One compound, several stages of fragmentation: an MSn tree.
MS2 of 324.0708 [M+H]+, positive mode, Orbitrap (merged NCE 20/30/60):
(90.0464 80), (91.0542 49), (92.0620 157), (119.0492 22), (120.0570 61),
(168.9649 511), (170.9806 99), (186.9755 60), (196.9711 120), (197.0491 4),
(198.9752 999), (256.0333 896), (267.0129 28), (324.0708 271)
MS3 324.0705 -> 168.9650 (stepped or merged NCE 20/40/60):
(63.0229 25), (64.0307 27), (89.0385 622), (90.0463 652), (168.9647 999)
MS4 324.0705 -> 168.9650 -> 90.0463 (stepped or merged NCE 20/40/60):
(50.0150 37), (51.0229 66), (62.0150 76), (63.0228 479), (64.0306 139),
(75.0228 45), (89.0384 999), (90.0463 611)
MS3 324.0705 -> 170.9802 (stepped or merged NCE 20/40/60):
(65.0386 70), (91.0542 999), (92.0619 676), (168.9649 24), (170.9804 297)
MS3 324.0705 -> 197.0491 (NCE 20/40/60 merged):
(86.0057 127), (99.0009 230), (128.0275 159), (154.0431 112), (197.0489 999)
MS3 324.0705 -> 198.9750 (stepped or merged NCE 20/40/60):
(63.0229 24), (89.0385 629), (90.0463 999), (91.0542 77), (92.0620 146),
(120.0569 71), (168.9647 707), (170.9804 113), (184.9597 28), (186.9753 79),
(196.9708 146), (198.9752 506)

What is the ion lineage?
C14H19BrN3O+ -(C7H13N3O)-> C7H6Br+ -(Br)-> C7H6+
C14H19BrN3O+ -(C7H11N3O)-> C7H8Br+
C14H19BrN3O+ -(C6H11N3)-> C8H8BrO+
{"formula": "C14H18BrN3O", "smiles": "COc1ccc(Br)cc1CNCCCn1ccnc1", "name": "N-(5-bromo-2-methoxybenzyl)-N-[3-(1H-imidazol-1-yl)propyl]amine"}
